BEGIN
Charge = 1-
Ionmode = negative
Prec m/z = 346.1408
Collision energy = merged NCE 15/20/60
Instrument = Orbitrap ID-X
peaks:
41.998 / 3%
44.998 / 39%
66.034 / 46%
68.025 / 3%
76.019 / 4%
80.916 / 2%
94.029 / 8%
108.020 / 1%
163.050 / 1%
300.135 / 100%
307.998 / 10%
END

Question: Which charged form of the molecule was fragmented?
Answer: [M+HCOO]-
Question: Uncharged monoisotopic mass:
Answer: 301.1426
Question: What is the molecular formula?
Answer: C16H19N3O3
Question: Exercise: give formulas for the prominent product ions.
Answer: 300.135 C16H18N3O3-, 94.029 C5H4NO-, 66.034 C4H4N-
Question: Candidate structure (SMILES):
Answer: C(Cn1cccc1)NC(=O)c1ccc(OC2CCOC2)nc1
